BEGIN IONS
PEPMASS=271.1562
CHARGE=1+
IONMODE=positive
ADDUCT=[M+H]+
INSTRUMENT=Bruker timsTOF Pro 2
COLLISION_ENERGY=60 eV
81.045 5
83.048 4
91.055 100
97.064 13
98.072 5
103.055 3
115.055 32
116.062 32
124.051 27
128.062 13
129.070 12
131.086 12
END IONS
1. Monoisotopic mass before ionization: 270.1481
2. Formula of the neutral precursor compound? C15H18N4O
3. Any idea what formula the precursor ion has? C15H19N4O+
4. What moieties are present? amide; benzene ring; pyrazole
5. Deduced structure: Cn1ncc(C(=O)NCC2CCc3ccccc32)c1N
